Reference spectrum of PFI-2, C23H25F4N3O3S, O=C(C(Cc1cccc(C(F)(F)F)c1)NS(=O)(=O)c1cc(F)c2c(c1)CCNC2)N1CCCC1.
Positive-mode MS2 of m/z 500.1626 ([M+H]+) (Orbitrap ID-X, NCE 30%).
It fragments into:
30-100% | 72.0804; 214.0332
5-30% | 98.0597; 166.0664; 198.0379; 313.1023; 401.0948; 500.1621
